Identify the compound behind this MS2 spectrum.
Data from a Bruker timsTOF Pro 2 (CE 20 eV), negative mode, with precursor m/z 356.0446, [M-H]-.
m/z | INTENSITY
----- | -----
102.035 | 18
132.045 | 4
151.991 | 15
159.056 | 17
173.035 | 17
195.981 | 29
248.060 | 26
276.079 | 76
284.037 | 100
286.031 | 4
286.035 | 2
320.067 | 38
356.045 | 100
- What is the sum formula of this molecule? C17H12ClN3O4
- Enter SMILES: Cn1nc(C(=O)Nc2cc(C(=O)O)ccc2Cl)c2ccccc2c1=O
- Identified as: 4-chloro-3-(3-methyl-4-oxo-3,4-dihydrophthalazine-1-amido)benzoic acid
